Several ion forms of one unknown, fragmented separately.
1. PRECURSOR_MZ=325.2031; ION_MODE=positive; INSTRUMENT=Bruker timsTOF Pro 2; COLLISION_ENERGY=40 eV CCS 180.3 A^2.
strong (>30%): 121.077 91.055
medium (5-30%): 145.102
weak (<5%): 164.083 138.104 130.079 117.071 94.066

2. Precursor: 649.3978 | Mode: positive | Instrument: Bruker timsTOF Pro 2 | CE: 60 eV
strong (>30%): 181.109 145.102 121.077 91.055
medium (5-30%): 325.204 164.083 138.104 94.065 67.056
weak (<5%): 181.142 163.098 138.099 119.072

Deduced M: 324.1958 from 325.2031 as [M+H]+, 324.1953 from 649.3978 as [2M+H]+.
Formula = C19H24N4O
Fragments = from the [2M+H]+ precursor, 181.109 C8H13N4O+, 164.083 C8H10N3O+, 145.102 C11H13+, 121.077 C7H9N2+, 91.055 C7H7+
Smiles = O=C(NC1CCc2[nH]ncc2C1)NC(c1ccccc1)C1CCC1
